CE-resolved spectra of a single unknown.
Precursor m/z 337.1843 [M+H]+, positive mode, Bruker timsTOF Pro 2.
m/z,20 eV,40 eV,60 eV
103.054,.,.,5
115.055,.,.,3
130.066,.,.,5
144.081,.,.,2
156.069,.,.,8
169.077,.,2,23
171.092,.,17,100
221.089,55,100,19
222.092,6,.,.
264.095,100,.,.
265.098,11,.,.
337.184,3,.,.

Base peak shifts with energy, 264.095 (C13H12F2N3O+) first, then 171.092 (C11H11N2+) at the top of the ramp.
Formula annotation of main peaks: 264.095 C13H12F2N3O+; 221.089 C12H11F2N2+; 171.092 C11H11N2+; 169.077 C11H9N2+
Best-fit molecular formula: C17H22F2N4O
Report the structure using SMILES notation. CC(C)N(C)C(=O)NC(Cc1nccn1C(F)F)c1ccccc1
